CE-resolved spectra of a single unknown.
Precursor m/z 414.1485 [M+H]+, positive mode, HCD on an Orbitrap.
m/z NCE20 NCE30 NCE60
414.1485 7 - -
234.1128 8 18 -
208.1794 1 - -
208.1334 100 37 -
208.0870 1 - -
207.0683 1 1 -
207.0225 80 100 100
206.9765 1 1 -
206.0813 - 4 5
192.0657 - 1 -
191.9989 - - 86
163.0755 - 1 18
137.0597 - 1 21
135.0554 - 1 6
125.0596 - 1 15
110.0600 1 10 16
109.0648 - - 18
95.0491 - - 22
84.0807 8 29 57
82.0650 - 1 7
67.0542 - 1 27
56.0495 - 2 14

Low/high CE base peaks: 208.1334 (C12H18NO2+) / 207.0225 (C9H7N2O2S+).
Q: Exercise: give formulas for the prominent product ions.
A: 234.1128 C13H16NO3+; 208.1334 C12H18NO2+; 207.0225 C9H7N2O2S+; 191.9989 C8H4N2O2S+; 163.0755 C10H11O2+; 137.0597 C8H9O2+; 125.0596 C7H9O2+; 110.0600 C6H8NO+
Q: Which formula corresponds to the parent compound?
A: C21H23N3O4S
Q: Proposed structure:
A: COc1ccc(OC2CCN(C(=O)Nc3nc4c(OC)cccc4s3)CC2)cc1
Q: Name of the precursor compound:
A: N-(4-methoxy-1,3-benzothiazol-2-yl)-4-(4-methoxyphenoxy)piperidine-1-carboxamide
